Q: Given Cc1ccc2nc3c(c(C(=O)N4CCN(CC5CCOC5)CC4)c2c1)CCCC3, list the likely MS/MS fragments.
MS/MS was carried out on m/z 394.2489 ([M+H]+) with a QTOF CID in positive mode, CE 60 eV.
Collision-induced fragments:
{"mass_to_charge": [170.097,181.089,196.113,198.128,210.128,224.108], "RelativeIntensity": [0.09,0.25,0.85,1.00,0.13,0.22], "label": ["C12H12N+","C13H11N+","C14H14N+","C14H16N+","","C15H14NO+"]}
